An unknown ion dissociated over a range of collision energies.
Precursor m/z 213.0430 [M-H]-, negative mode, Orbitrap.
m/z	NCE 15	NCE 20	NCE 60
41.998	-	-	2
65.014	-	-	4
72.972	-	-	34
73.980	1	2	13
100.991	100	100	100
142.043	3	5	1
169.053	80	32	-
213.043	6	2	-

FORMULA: C9H11ClN2O2
SMILES: O=C(O)c1c(Cl)cnn1C1CCCC1
